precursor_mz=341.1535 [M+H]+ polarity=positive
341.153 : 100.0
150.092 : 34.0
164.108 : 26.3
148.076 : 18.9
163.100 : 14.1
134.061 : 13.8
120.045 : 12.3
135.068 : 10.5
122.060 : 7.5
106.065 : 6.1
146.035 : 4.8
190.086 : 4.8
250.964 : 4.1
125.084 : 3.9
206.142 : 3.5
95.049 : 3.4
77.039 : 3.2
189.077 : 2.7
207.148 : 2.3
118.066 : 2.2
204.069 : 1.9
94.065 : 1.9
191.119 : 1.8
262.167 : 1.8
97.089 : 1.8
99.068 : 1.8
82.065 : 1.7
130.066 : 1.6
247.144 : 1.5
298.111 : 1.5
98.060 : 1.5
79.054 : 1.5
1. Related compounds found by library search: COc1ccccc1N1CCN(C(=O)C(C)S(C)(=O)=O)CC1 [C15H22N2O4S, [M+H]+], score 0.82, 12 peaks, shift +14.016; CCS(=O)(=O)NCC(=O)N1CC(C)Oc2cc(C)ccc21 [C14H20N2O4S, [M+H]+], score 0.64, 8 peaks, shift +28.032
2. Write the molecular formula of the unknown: C16H24N2O4S
3. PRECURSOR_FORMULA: C16H25N2O4S+
4. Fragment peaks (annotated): 164.108 C10H14NO+, 150.092 C9H12NO+, 148.076 C9H10NO+
5. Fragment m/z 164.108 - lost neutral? C6H11NO3S
6. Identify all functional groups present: amide, sulfone, aniline nitrogen, benzene ring, piperazine
7. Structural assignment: C(C)Oc1ccccc1N1CCN(C(=O)C(C)S(C)(=O)=O)CC1
8. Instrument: Bruker timsTOF Pro 2
9. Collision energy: 20/40/60 eV combined
10. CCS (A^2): 176.7
